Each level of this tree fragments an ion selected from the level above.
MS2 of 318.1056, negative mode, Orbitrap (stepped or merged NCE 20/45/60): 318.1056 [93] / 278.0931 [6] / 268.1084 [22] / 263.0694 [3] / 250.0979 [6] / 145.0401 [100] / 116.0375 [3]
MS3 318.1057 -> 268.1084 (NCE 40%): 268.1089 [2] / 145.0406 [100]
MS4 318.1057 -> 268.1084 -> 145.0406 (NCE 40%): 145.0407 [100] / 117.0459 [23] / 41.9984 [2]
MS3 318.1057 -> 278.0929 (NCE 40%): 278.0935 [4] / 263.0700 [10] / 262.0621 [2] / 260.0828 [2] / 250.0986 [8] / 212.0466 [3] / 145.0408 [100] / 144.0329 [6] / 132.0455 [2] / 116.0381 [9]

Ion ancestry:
C16H14F2N3O2- -(CF2)-> C15H14N3O2- -(C7H9NO)-> C8H5N2O-
C16H14F2N3O2- -(F2H2)-> C16H12N3O2-
Selected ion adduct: [M-H]-
Which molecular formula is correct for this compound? C16H15F2N3O2
Exam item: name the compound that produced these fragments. 3-{1,1-difluoro-6-azaspiro[2.5]octane-6-carbonyl}-2,7-naphthyridin-1-ol
Putative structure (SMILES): O=C(c1cc2ccncc2c(=O)[nH]1)N1CCC2(CC1)CC2(F)F
